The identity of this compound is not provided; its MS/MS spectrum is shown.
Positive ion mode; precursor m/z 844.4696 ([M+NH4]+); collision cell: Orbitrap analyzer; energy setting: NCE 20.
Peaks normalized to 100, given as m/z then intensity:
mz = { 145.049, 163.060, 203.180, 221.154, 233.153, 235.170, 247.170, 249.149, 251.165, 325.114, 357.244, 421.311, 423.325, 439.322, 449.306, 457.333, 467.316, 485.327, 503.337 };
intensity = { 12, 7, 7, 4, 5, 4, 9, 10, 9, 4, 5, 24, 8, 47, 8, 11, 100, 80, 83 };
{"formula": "C42H66O16", "smiles": "C(=O)(O)C1(C)C(O)CCC2(C)C1CCC1(C)C2CC=C2C3C(O)C(C)(C)CCC3(C(=O)OC3OC(COC4OC(CO)C(O)C(O)C4O)C(O)C(O)C3O)CCC21C"}
